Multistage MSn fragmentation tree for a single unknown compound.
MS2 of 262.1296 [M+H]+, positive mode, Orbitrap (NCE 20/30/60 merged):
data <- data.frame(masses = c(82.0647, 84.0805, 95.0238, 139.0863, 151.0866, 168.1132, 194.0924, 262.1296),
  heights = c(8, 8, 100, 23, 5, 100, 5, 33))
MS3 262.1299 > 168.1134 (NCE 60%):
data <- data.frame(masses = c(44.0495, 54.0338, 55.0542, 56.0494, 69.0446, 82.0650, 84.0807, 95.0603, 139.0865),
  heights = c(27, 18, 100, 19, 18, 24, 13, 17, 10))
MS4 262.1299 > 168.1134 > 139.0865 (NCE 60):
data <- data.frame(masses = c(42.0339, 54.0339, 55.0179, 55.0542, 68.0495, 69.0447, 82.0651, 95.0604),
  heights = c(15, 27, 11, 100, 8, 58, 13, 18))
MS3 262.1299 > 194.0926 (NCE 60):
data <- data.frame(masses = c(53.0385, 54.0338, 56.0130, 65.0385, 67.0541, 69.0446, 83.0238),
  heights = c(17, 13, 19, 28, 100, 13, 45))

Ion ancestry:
C12H16N5O2+ -(C4H2N2O)-> C8H14N3O+ -(CH3N)-> C7H11N2O+
C12H16N5O2+ -(C3H4N2)-> C9H12N3O2+
Which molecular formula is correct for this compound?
C12H15N5O2
Molecular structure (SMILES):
Cc1noc(C2CCCN(C(=O)c3cn[nH]c3)C2)n1
